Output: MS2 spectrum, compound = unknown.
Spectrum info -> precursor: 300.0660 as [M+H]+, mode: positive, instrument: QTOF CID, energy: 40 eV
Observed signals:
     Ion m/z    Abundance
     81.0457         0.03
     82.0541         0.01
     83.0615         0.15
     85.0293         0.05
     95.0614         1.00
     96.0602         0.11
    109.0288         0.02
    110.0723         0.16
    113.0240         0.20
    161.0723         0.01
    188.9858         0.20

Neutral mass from [M+H]+: 300.0660 - 1.0073 = 299.0587 Da.
Got 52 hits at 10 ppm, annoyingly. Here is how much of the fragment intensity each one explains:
C8H14FN3O6S 0.0 ppm, 100%
C7H12F2N5O4P -2.6 ppm, 100%
C11H13N3O5S +3.8 ppm, 100%
C9H10FN7O2S -4.5 ppm, 100%
C8H11F2N3O7 +7.4 ppm, 100%
Fragment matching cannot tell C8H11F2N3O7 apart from C11H13N3O5S; the correct formula is C11H13N3O5S (+3.8 ppm, RDBE 7).
Fragment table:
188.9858 C6H5O5S+, loss of C5H9N3
113.0240 C5H5O3+, loss of C6H9N3O2S
110.0723 C5H8N3+, loss of C6H6O5S
95.0614 C5H7N2+, loss of C6H7NO5S
85.0293 C4H5O2+, loss of C7H9N3O3S
83.0615 C4H7N2+, loss of C7H7NO5S
81.0457 C4H5N2+, loss of C7H9NO5S
Cleavage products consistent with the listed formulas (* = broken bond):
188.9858 *S(=O)(=O)c1ccc(C(=O)OC)o1
113.0240 *OC(=O)c1ccc(*)o1
110.0723 *NCc1ccnn1C
95.0614 *Cc1ccnn1C
Solution: methyl 5-{[(1-methyl-1H-pyrazol-5-yl)methyl]sulfamoyl}furan-2-carboxylate (C11H13N3O5S), SMILES COC(=O)c1ccc(S(=O)(=O)NCc2ccnn2C)o1.
